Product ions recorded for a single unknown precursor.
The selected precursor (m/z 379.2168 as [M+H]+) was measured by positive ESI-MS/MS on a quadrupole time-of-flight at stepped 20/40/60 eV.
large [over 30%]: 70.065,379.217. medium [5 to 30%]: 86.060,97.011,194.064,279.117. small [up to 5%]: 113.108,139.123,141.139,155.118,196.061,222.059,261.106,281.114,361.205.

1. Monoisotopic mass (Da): 378.2089
2. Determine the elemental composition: C19H30N4O2S
3. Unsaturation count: 7
4. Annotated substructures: amide; tertiary amine; piperazine; pyrrolidine; thiophene
5. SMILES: CN1CCN(CCCNC(=O)C2CCCN2C(=O)Cc2cccs2)CC1
